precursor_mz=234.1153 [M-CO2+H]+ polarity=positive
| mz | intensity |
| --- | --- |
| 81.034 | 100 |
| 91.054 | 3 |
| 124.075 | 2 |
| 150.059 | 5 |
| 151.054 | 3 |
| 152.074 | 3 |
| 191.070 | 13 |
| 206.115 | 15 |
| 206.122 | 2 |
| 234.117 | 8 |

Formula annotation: C11H19NO5S
What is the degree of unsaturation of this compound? 3
Enter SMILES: CC(C)S(=O)(=O)CC(=O)N1CCCC1(C)C(=O)O
Instrument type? Bruker timsTOF Pro 2
Collision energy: 20/40/60 eV combined
Collision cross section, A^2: 151.0
